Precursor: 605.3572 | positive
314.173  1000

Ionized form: [2M+Na]+. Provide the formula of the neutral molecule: C17H25NO3. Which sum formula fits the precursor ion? C34H50N2NaO6+. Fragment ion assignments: 314.173 C17H25NNaO3+. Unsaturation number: 6. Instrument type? Bruker timsTOF Pro 2. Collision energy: 20/40/60 eV combined. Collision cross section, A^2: 244.8.
